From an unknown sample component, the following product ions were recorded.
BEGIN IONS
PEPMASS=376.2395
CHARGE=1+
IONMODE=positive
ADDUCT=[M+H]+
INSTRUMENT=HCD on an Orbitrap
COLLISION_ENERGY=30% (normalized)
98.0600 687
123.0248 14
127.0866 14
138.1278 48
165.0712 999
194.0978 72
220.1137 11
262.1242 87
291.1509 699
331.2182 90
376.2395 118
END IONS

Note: [M+H]+ assumed; M = 376.2395 - 1.0073 = 375.2322 Da.
Candidate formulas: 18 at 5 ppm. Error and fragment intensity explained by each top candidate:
C21H30FN3O2 0.0 ppm, 100%
C18H34ClF4N +1.7 ppm, 63%
C16H31ClFN7 +2.3 ppm, 71%
C14H27F2N9O +4.2 ppm, 71%
The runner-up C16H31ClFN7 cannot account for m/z 98.0600, which C21H30FN3O2 explains as C5H8NO+.
Since C21H30FN3O2 explains more fragment intensity than any rival, it was chosen (0.0 ppm, RDBE 8).
Observed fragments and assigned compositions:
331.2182 C20H28FN2O+, loss of formamide (or NH3 + CO) (CH3NO)
291.1509 C16H20FN2O2+, loss of piperidine (C5H11N)
262.1242 C15H17FNO2+, loss of C6H14N2
165.0712 C10H10FO+, loss of C11H21N3O
98.0600 C5H8NO+, loss of C16H23FN2O
Cleavage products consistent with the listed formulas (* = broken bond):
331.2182 *C1(N2CCCCC2)CCN(CCCC(=O)c2ccc(F)cc2)CC1
291.1509 *C1(C(N)=O)CCN(CCCC(=O)c2ccc(F)cc2)CC1
165.0712 *CCCC(=O)c1ccc(F)cc1
Output: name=Pipamperone; formula=C21H30FN3O2; smiles=NC(=O)C1(N2CCCCC2)CCN(CCCC(=O)c2ccc(F)cc2)CC1
